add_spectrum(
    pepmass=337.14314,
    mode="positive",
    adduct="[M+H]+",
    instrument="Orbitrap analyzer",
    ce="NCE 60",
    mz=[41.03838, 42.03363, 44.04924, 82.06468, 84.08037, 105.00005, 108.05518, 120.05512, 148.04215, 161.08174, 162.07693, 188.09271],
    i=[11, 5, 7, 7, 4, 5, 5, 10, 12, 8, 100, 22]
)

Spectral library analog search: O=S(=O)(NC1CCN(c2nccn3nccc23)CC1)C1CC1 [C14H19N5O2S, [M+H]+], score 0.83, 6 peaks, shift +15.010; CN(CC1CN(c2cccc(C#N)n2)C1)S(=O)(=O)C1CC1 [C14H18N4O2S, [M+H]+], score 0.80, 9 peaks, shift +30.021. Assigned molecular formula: C14H20N6O2S. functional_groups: sulfonamide, pyrimidine. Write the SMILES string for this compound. Cc1cc(N2CC(CN(C)S(=O)(=O)C3CC3)C2)n2ncnc2n1.
